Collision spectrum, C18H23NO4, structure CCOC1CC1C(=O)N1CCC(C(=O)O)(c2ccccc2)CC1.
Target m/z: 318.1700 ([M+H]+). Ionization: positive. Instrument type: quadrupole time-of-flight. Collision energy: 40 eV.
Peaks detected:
| m/z | int % | Ion |
| --- | --- | --- |
| 85.0293 | 100 | C4H5O2+ |
| 91.0547 | 6 | C7H7+ |
| 94.0657 | 9 | C6H8N+ |
| 96.0449 | 22 | C5H6NO+ |
| 96.0813 | 10 | C6H10N+ |
| 98.0609 | 6 | C5H8NO+ |
| 115.0545 | 4 | C9H7+ |
| 117.0704 | 4 | C9H9+ |
| 128.0632 | 4 | C10H8+ |
| 129.0700 | 3 | C10H9+ |
| 131.0857 | 8 | C10H11+ |
| 143.0861 | 7 | C11H11+ |
| 158.0972 | 22 | C11H12N+ |
| 160.1127 | 30 | C11H14N+ |
| 198.1284 | 36 | C14H16N+ |
| 206.1184 | 8 | C12H16NO2+ |
| 226.1236 | 10 | C15H16NO+ |
| 228.1391 | 7 | C15H18NO+ |
| 244.1339 | 22 | C15H18NO2+ |
| 272.1289 | 37 | C16H18NO3+ |
